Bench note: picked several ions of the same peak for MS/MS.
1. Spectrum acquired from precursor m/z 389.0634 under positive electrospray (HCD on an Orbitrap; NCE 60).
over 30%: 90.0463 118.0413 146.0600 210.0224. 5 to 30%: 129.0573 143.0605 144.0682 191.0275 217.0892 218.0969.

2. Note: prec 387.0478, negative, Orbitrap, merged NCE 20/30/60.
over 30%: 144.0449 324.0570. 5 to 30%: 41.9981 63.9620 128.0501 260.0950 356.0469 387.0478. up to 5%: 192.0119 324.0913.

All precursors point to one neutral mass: 388.0561 from 389.0634 as [M+H]+; 388.0551 from 387.0478 as [M-H]-.
- What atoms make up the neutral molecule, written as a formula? C18H16N2O4S2
- Formula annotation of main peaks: from the [M+H]+ precursor, 191.0275 C9H7N2OS+, 129.0573 C9H7N+, 118.0413 C8H6O+, 90.0463 C7H6+
- Suggested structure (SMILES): C[S+]([O-])Cc1cccc(C(=O)NS(=O)(=O)c2cccc3ncccc23)c1
